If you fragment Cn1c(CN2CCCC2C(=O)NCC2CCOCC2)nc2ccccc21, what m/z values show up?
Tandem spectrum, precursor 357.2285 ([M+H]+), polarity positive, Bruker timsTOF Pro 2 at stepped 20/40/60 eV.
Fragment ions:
70.0652 177 = C4H8N+
82.0650 25 = C5H8N+
84.0809 94 = C5H10N+
97.0652 61 = C6H9O+
128.0500 23 = C9H6N+
128.1075 140 = C7H14NO+
133.0764 25 = C8H9N2+
145.0766 1000 = C9H9N2+
214.1343 398 = C13H16N3+
225.1600 108 = C12H21N2O2+
242.1292 173 = C14H16N3O+
357.2291 595 = C20H29N4O2+
